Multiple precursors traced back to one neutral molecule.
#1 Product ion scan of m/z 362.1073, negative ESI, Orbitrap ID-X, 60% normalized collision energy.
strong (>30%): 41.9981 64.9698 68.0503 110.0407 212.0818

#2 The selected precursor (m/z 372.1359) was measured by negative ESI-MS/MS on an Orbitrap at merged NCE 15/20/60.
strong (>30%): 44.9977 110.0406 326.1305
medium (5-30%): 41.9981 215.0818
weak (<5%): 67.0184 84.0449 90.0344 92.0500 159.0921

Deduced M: 327.1379 from 362.1073 as [M+Cl]-; 327.1377 from 372.1359 as [M+HCOO]-.
FORMULA	C18H18FN3O2
FRAGMENTS	from the [M+HCOO]- precursor, 326.1305 C18H17FN3O2-, 215.0818 C12H11N2O2-, 110.0406 C6H5FN-, 92.0500 C6H6N-, 41.9981 CNO-
SMILES	O=C(Nc1cccc(F)c1)NC1CCCN(c2ccccc2)C1=O
